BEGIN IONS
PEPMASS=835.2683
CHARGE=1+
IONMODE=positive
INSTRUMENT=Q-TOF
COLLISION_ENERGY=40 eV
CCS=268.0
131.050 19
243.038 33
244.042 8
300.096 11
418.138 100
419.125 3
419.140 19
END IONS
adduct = [2M+H]+
formula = C21H18F3N3O3
groups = amide, benzene ring, furan, imidazole, trifluoromethyl
smiles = CCN(Cc1cc2ccccc2o1)C(=O)c1ccc2[nH]c(=O)n(CC(F)(F)F)c2c1
